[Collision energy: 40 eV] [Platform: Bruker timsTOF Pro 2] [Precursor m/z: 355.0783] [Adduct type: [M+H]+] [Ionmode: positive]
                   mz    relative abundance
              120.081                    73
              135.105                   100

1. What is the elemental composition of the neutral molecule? C15H18N2O4S2
2. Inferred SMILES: CCc1cccc(C)c1NS(=O)(=O)c1cccc(S(N)(=O)=O)c1
